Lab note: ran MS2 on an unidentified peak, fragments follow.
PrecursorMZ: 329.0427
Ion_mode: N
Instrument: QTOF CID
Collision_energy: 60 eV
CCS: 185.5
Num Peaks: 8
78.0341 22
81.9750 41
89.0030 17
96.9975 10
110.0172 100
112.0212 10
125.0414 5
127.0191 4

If [M-H]- is correct, the neutral compound is 329.0427 + 1.0073 = 330.0500 Da.
104 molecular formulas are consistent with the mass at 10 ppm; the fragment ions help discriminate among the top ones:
C15H14Cl2F2N2 -0.7 ppm, 100%
C16H14N2O2S2 +0.9 ppm, 100%
C13H15FN2O3S2 -2.5 ppm, 100%
Fragment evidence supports C13H15FN2O3S2 and C15H14Cl2F2N2 equally; accepted formula C13H15FN2O3S2 at -2.5 ppm with RDBE 7.
Key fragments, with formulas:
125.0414 C7H6FO-, loss of C6H8N2O2S2
110.0172 C6H3FO-, loss of C7H11N2O2S2
89.0030 C6HO-, loss of C7H13FN2O2S2
For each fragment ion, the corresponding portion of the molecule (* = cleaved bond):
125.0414 *c1ccc(F)c(OC)c1
110.0172 *Oc1cc(*)ccc1F
Everything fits COc1cc(S(=O)(=O)NCc2nc(C)c(C)s2)ccc1F, a C13H15FN2O3S2 molecule.
